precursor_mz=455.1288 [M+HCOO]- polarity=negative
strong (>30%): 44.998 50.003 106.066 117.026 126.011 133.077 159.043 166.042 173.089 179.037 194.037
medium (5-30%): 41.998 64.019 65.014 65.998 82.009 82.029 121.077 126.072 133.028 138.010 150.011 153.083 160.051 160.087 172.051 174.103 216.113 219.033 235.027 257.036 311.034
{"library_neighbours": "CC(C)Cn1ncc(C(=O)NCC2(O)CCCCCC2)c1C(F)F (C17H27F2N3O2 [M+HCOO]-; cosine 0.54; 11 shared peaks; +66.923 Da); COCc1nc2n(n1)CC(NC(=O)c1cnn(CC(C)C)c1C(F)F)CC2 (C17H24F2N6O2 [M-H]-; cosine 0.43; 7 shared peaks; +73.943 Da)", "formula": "C19H21ClF2N4O2", "fragments": "194.037 C8H5FN3O2-, 173.089 C8H11F2N2-, 166.042 C7H5FN3O-, 153.083 C8H10FN2-, 133.077 C8H9N2-, 117.026 C4H3F2N2-, 106.066 C7H8N-, 50.003 C3N-", "smiles": "CC(C)Cn1ncc(C(=O)NC2CCN(c3ccc(Cl)cc3)C2=O)c1C(F)F", "name": "N-[1-(4-chlorophenyl)-2-oxopyrrolidin-3-yl]-5-(difluoromethyl)-1-(2-methylpropyl)-1H-pyrazole-4-carboxamide", "instrument": "Orbitrap ID-X", "collision_energy": "NCE 60"}
